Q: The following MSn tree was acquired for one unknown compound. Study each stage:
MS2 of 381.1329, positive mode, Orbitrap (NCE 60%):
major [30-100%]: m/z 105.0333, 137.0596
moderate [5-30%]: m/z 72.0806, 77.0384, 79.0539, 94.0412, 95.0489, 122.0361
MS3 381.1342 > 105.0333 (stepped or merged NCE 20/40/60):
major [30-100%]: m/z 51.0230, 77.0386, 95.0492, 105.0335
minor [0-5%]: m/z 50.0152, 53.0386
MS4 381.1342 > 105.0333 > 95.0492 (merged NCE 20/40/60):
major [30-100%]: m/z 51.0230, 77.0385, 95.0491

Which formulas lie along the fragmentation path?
C22H21O6+ -(C15H16O5)-> C7H5O+
What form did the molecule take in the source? [M+H-H2O]+. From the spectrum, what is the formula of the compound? C22H22O7. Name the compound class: Benzoic acids and derivatives. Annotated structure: COC1C=C(COC(=O)c2ccccc2)C(O)C(OC(=O)c2ccccc2)C1O. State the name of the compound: (5-benzoyloxy-4,6-dihydroxy-3-methoxycyclohexen-1-yl)methyl benzoate.
